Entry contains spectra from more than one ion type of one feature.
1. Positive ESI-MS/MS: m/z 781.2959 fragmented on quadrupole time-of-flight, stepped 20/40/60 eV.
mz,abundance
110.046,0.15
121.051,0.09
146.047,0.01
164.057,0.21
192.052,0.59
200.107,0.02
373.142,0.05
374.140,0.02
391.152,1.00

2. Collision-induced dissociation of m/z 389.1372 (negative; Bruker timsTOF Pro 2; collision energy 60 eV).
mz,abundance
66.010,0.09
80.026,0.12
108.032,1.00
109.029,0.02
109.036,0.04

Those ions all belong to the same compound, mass 390.1443 from 781.2959 as [2M+H]+, 390.1445 from 389.1372 as [M-H]-.
Question: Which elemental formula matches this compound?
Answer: C20H18N6O3
Question: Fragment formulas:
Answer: from the [M-H]- precursor, 108.032 C3H2N5-; 66.010 C2N3-
Question: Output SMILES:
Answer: Cc1cccc(Oc2cccc(NC(=O)CCc3nc(-c4nnc[nH]4)no3)c2)c1
Question: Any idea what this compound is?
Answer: N-[3-(3-methylphenoxy)phenyl]-3-[3-(4H-1,2,4-triazol-3-yl)-1,2,4-oxadiazol-5-yl]propanamide
